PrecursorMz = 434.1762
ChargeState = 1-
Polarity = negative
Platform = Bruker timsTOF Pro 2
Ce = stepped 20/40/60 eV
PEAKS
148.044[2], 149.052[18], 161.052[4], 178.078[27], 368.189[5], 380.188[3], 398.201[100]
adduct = [M+Cl]-
formula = C21H26FN5O2
smiles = CC(C)n1nccc1C1OCCCC1C(=O)NCCc1nc2cc(F)ccc2[nH]1
